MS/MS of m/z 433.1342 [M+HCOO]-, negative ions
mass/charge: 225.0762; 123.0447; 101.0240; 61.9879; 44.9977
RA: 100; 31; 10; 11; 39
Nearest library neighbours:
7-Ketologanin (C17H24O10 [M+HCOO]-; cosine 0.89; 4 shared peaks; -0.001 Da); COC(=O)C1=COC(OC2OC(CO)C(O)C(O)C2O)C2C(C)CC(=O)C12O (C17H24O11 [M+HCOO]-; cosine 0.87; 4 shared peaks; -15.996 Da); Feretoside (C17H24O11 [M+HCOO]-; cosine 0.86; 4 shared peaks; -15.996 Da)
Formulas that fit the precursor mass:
C14H21F5N4OS (+1.0 ppm), C20H22FN2O3P (+2.0 ppm), C17H24O10 (-2.4 ppm), C12H21FN10S2 (-4.2 ppm); 67 CHNOPSFCl formulas within 5 ppm
What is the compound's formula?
C17H24O10
m/z 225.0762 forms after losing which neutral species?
C7H12O7
Determine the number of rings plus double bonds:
6
To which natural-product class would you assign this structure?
Terpenoids / Monoterpenoids / Iridoids monoterpenoids
Candidate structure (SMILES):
COC(=O)C1=COC(OC2OC(CO)C(O)C(O)C2O)C2C(CO)=CCC12
Name:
Geniposide
MS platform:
Orbitrap ID-X
Which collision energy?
NCE 20
